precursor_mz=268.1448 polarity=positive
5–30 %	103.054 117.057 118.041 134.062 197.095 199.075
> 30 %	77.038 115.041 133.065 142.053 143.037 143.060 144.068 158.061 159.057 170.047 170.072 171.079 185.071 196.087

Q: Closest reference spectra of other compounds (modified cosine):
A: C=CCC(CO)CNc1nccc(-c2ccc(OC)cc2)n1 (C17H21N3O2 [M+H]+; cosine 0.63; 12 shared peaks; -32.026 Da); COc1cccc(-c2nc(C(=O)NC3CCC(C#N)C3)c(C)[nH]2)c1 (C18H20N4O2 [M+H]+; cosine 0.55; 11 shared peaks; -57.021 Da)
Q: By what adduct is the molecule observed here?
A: [M+H-NH3]+
Q: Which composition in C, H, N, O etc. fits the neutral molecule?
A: C16H20N4O
Q: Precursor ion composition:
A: C16H18N3O+
Q: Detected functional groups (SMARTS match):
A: methoxy, primary amine, benzene ring, piperidine, pyrimidine
Q: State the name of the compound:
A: 1-[4-(4-methoxyphenyl)pyrimidin-2-yl]piperidin-4-amine
Q: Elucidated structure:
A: COc1ccc(-c2ccnc(N3CCC(N)CC3)n2)cc1
Q: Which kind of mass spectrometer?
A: Bruker timsTOF Pro 2
Q: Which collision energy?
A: 60 eV
Q: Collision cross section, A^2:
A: 163.0
